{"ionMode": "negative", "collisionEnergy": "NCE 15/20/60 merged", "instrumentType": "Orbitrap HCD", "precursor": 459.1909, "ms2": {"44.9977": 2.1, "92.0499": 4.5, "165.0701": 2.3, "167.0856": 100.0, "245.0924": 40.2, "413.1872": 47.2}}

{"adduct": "[M+HCOO]-", "neutral_mass": "414.1943", "precursor_ion": "C27H27N2O5-", "fragments": "413.1872 C26H25N2O3-, 245.0924 C13H13N2O3-, 167.0856 C13H11-", "neutral_losses": "CH2O2 (formic acid from the adduct) to 413.1872", "formula": "C26H26N2O3", "rdbe": "15", "groups": "amide, benzene ring", "smiles": "O=C(NCC1CCCO1)c1cccc(NC(=O)C(c2ccccc2)c2ccccc2)c1", "name": "3-[(diphenylacetyl)amino]-N-(tetrahydro-2-furanylmethyl)benzamide"}
